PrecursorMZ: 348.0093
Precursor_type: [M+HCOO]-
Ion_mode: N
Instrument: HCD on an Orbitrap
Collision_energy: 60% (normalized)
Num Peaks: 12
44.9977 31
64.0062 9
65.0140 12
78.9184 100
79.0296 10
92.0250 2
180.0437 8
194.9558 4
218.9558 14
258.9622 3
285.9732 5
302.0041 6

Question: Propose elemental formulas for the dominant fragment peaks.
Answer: 302.0041 C12H9BrN5-, 285.9732 C11H5BrN5-, 78.9184 Br-
Question: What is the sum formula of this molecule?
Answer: C12H10BrN5
Question: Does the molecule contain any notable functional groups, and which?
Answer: aniline nitrogen; benzene ring; pyrazole; pyrimidine; aryl bromide
Question: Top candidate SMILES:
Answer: CNc1ncnc2c1cnn2-c1cccc(Br)c1
